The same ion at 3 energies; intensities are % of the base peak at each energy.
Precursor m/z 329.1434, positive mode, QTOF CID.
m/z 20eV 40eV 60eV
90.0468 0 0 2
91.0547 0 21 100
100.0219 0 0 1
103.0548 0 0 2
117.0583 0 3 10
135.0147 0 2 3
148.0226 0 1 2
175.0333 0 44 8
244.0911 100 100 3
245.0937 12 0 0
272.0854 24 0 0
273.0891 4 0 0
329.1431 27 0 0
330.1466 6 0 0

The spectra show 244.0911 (C13H14N3S+) as the strongest signal at low energy, with 91.0547 (C7H7+) taking its place at high energy.
Question: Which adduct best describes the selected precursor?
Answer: [M+H]+
Question: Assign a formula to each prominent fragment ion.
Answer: 272.0854 C14H14N3OS+; 244.0911 C13H14N3S+; 175.0333 C9H7N2S+; 91.0547 C7H7+
Question: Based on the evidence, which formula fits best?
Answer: C17H20N4OS
Question: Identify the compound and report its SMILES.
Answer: O=C(NC1CC1)C1CCCN1c1nnc(Cc2ccccc2)s1
